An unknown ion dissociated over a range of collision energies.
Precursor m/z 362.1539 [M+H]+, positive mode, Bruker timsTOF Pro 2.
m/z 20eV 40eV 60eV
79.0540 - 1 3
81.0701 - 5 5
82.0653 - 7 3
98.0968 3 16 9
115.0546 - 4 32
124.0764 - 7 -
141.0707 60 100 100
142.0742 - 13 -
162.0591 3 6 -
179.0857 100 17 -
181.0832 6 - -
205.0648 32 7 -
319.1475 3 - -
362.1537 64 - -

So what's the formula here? C18H23N3O3S
What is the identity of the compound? N-[(naphthalen-2-yl)methyl]-4-(sulfamoylmethyl)piperidine-1-carboxamide
What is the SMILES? NS(=O)(=O)CC1CCN(C(=O)NCc2ccc3ccccc3c2)CC1
